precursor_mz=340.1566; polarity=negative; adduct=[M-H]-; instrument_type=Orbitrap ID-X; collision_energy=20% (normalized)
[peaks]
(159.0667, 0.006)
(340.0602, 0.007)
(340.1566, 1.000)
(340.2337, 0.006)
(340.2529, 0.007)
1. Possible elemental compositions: C17H24FNO5 (+0.1 ppm), C21H19N5 (-0.5 ppm), C14H29Cl2N3O2 (+0.6 ppm), C18H25F2NOS (+4.1 ppm); 20 CHNOPSFCl formulas within 5 ppm
2. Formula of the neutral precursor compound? C21H19N5
3. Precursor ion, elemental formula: C21H18N5-
